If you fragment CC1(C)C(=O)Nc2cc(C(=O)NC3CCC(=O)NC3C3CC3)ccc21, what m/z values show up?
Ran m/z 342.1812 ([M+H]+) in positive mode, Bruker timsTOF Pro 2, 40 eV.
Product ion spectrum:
188.071(100) <C11H10NO2+>
160.076(35) <C10H10NO+>
137.108(6) <C8H13N2+>
132.081(5) <C9H10N+>
173.048(5) <C10H7NO2+>
117.057(3) <C8H7N+>
145.053(3) <C9H7NO+>
93.070(3) <C7H9+>
138.092(2) <C8H12NO+>
